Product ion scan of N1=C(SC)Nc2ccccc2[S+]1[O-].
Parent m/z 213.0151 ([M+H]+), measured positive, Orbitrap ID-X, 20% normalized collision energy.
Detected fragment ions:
74.006 ... 4%, 124.022 ... 3%
134.048 ... 100%, 140.017 ... 69%
165.012 ... 38%, 213.015 ... 23%
